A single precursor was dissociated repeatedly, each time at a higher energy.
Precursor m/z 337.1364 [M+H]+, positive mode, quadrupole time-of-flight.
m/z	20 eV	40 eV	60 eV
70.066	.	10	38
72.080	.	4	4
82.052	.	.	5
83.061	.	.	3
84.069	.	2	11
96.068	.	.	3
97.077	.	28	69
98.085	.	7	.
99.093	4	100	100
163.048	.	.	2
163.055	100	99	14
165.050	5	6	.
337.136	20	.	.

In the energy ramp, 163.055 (C5H11N2O2S+) starts as the base peak and 99.093 (C5H11N2+) ends as it.
FRAGMENTS	163.055 C5H11N2O2S+; 99.093 C5H11N2+; 97.077 C5H9N2+; 84.069 C4H8N2+; 70.066 C4H8N+
FORMULA	C12H24N4O3S2
SMILES	CSCC(=O)N1CCN(S(=O)(=O)N2CCN(C)CC2)CC1
